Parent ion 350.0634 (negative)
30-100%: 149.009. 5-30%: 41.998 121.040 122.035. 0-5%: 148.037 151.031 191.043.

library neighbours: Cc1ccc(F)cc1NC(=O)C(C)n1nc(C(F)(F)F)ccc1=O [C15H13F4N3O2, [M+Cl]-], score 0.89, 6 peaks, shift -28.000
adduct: [M+Cl]-
candidate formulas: C11H23Cl2N3OS (+0.3 ppm), C12H12F3N5O2 (-1.0 ppm), C7H13ClF3N9 (+1.7 ppm), C11H16F3NO6 (+3.3 ppm); 23 CHNOPSFCl formulas within 5 ppm
formula: C12H12F3N5O2
fragments: 151.031 C7H4FN2O-; 122.035 C5H4N3O-; 121.040 C6H5N2O-; 41.998 CNO-
diagnostic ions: 41.998 = cyanate
rdbe: 8
smiles: Cc1cc(NC(=O)C(C)n2nc(C(F)(F)F)ccc2=O)n[nH]1
instrument: Orbitrap ID-X
collision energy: NCE 60%
